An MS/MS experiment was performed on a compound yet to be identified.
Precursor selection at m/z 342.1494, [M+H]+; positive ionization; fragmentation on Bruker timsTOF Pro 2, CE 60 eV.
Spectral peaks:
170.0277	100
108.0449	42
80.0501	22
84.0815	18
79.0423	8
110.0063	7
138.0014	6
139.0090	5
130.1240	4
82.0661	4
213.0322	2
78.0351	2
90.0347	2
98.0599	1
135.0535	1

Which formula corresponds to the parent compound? C15H23N3O4S. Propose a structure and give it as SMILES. C(OCC)C1CCN(C(=O)NCc2ncccc2S(C)(=O)=O)C1.
